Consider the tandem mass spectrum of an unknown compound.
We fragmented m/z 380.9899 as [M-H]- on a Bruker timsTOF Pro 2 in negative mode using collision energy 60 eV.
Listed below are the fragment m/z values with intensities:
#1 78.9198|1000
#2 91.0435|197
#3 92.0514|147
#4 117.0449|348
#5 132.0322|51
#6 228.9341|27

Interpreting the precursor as [M-H]- gives M = 380.9899 + 1.0073, i.e. 381.9972 Da.
The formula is C15H15BrN2O3S (-3.9 ppm, RDBE 9).
Assign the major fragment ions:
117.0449 C7H5N2-, loss of C8H9BrO3S
92.0514 C6H6N-, loss of C9H8BrNO3S
91.0435 C6H5N-, loss of C9H9BrNO3S
78.9198 Br-, loss of C15H14N2O3S; bromide
What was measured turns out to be Cc1cc(S(=O)(=O)Nc2ccccc2C(N)=O)c(C)cc1Br, i.e. C15H15BrN2O3S.
